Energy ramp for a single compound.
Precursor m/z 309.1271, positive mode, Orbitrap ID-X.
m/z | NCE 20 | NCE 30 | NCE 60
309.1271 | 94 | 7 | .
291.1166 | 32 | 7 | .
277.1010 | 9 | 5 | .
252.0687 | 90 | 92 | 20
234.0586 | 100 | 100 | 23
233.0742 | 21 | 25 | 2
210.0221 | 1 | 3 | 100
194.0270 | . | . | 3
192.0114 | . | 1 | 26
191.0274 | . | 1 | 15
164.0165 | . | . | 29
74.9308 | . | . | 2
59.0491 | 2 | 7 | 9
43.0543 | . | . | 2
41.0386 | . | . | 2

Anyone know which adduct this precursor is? [M+H]+. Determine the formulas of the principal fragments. 291.1166 C15H19N2O2S+, 234.0586 C12H12NO2S+, 233.0742 C12H13N2OS+, 192.0114 C9H6NO2S+, 191.0274 C9H7N2OS+, 164.0165 C8H6NOS+. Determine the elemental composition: C15H20N2O3S. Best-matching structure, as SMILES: C(CNC(=O)c1c(C)sc2ccn(CCC)c(=O)c12)OC. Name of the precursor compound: N-(2-METHOXYETHYL)-2-METHYL-4-OXO-5-PROPYL-4H,5H-THIENO[3,2-C]PYRIDINE-3-CARBOXAMIDE.
